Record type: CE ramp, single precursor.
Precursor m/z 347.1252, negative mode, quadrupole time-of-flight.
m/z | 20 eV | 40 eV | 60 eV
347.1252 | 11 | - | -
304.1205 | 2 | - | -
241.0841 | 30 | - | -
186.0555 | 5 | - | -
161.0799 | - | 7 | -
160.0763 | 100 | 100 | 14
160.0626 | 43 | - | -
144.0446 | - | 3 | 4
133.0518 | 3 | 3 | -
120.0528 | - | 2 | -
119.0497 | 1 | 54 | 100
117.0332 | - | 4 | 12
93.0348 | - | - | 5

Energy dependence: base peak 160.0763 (C10H10NO-) at low CE -> 119.0497 (C8H7O-) at high CE.
adduct: [M-H]-
formula: C18H16N6O2
smiles: CC(NC(=O)Nc1cnn(-c2ncccn2)c1)c1cc2ccccc2o1
